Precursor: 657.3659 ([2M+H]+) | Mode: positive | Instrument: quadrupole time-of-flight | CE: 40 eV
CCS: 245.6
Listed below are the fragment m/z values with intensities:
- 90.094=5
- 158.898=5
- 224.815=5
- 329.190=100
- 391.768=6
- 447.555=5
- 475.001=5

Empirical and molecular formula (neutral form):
C19H24N2O3
Rings/DBs:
9
Structure, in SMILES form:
COc1ccc2c(c1)CCCN(C(=O)c1oc(C(C)C)nc1C)C2
